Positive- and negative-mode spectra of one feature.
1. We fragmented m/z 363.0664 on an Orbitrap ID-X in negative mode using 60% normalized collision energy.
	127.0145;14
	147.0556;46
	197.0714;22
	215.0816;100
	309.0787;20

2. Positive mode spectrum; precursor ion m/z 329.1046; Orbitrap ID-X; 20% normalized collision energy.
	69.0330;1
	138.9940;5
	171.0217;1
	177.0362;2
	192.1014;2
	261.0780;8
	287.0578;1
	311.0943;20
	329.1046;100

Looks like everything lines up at 328.0970 from 363.0664 as [M+Cl]-; 328.0973 from 329.1046 as [M+H]+ neutral.
formula: C18H17ClN2O2
fragments: from the [M+Cl]- precursor, 309.0787 C18H14ClN2O-, 215.0816 C12H11N2O2-, 197.0714 C12H9N2O-, 147.0556 C8H7N2O-
smiles: Cc1c(NC(=O)c2cccc(Cl)c2)cccc1NC(=O)C1CC1
